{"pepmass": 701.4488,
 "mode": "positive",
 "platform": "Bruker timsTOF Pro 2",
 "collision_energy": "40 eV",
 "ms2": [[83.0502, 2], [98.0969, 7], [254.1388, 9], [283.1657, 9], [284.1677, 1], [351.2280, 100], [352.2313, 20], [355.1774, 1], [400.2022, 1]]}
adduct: [2M+H]+
neutral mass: 350.2206
formula: C19H30N2O4
smiles: CC1(C)CN(C(=O)C2CC(=O)N(C3CCCC3)C2)CC2(CCOC2)O1
name: 1-cyclopentyl-4-{7,7-dimethyl-2,6-dioxa-9-azaspiro[4.5]decane-9-carbonyl}pyrrolidin-2-one
